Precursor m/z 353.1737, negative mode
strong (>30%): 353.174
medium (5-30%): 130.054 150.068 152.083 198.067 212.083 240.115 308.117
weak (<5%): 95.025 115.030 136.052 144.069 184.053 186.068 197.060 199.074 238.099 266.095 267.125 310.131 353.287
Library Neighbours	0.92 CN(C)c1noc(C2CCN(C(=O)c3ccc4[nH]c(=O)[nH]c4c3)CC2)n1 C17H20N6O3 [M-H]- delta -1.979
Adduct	[M-H]-
Neutral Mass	354.1804
Formula	C18H22N6O2
Fragments	240.115 C14H14N3O-; 212.083 C12H10N3O-; 152.083 C7H10N3O-; 150.068 C7H8N3O-; 130.054 C8H6N2-
Rdbe	11
Smiles	Cc1nc2cc(C(=O)N3CCC(c4nc(N(C)C)no4)CC3)ccc2[nH]1
Instrument	Bruker timsTOF Pro 2
Collision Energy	20/40/60 eV combined
Ccs	199.1
